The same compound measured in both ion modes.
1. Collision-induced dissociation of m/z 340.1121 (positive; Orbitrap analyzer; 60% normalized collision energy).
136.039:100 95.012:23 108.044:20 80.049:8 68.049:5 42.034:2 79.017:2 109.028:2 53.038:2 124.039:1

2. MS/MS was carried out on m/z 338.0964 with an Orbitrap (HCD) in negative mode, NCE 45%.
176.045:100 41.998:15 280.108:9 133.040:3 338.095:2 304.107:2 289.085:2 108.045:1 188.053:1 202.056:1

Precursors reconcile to 339.1048 from 340.1121 as [M+H]+; 339.1037 from 338.0964 as [M-H]-.
FORMULA: C18H17N3O2S
FRAGMENTS: from the [M-H]- precursor, 133.040 C7H5N2O-, 41.998 CNO-
SMILES: Cc1ccc(-c2nc(NC(=O)c3ccc(=O)n(C)c3)sc2C)cc1
